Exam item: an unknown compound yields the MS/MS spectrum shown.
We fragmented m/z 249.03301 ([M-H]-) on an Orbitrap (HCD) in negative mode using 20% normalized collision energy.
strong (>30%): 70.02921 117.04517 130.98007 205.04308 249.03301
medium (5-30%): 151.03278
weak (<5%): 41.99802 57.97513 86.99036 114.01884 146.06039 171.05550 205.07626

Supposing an [M-H]- ion, M works out to 249.03301 + 1.0073 = 250.0403 Da.
Candidates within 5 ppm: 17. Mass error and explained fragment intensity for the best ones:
C8H8F2N2O5 +0.6 ppm, 60%
C9H12F2N2S2 -2.8 ppm, 56%
C11H10N2O3S -3.7 ppm, 100%
C8H8F2N2O5 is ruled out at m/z 57.97513, a fragment that C11H10N2O3S explains as CNS-.
Highest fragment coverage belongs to C11H10N2O3S, which deviates by -3.7 ppm and has RDBE 8.
Interpretation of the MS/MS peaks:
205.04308 C10H9N2OS-, loss of carbon dioxide (CO2)
151.03278 C7H7N2S-, loss of C4H2O3
130.98007 C4H3O3S-, loss of C7H6N2
117.04517 C7H5N2-, loss of C4H4O3S
86.99036 C3H3OS-, loss of C8H6N2O2
Correct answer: O=C(O)CC1SC(Nc2ccccc2)=NC1=O with formula C11H10N2O3S
